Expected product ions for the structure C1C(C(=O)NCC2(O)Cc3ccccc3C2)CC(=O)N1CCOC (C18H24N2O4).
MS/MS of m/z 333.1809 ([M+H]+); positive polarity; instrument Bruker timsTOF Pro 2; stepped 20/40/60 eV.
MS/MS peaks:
[333.181, 4], [315.171, 13], [301.155, 4], [283.145, 8], [199.108, 11], [167.083, 2], [138.056, 3], [129.071, 100], [128.063, 25], [127.054, 8], [110.061, 12], [88.077, 2], [82.066, 3]
